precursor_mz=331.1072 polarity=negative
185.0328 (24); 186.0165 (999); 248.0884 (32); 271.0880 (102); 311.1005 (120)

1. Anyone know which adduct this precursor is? [M-H]-
2. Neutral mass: 332.1148
3. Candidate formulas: C14H27Cl2FOS (+0.3 ppm), C15H16F4N2O2 (-0.9 ppm), C17H20ClF3O (-3.0 ppm), C17H26Cl2S (+3.8 ppm); 41 CHNOPSFCl formulas within 5 ppm
4. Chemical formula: C15H16F4N2O2
5. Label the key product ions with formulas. 311.1005 C15H14F3N2O2-, 271.0880 C15H12FN2O2-, 248.0884 C14H12F2NO-
6. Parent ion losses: FH (hydrogen fluoride) to 311.1005
7. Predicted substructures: amide; benzene ring; aryl fluoride
8. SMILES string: NC(=O)C1(CNC(=O)C(F)(F)c2c(F)cccc2F)CCCC1
9. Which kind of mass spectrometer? Orbitrap ID-X
10. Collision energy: NCE 20%
